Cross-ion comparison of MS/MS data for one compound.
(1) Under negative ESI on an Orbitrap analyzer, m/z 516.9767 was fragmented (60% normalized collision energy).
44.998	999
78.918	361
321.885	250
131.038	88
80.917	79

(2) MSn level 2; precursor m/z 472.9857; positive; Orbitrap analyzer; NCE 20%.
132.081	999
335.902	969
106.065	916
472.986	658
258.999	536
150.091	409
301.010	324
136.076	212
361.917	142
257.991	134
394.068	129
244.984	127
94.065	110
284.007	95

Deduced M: 471.9785 from 516.9767 as [M+HCOO]-, 471.9784 from 472.9857 as [M+H]+.
formula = C21H18Br2N2O
fragments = from the [M+H]+ precursor, 335.902 C13H8Br2N+, 258.999 C13H10BrN+, 150.091 C9H12NO+, 132.081 C9H10N+, 106.065 C7H8N+
class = Benzenoids > Benzene and substituted derivatives > Biphenyls and derivatives
smiles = OC(CNc1ccccc1)Cn1c2ccc(Br)cc2c2cc(Br)ccc21
name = P7C3
